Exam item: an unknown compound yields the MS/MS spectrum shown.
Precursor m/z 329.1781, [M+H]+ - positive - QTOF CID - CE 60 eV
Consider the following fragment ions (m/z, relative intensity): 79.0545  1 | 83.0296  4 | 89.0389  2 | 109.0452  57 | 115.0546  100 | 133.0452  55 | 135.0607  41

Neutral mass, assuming [M+H]+: 329.1781 - 1.0073 = 328.1708 Da.
39 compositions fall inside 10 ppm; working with C18H21FN4O (+2.7 ppm; RDBE 10).
Interpretation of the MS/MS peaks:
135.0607 C9H8F+, loss of C9H14N4O
133.0452 C9H6F+, loss of C9H16N4O
115.0546 C9H7+, loss of C9H15FN4O
109.0452 C7H6F+, loss of C11H16N4O; fluorobenzyl
Bond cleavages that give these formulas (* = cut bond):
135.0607 *C1(c2ccccc2F)CC1
133.0452 *C1(c2ccccc2F)CC1
115.0546 *c1ccccc1C1(*)CC1
Formula C18H21FN4O - structure O=C(N1CCC(Cn2cncn2)CC1)C1(c2ccccc2F)CC1.
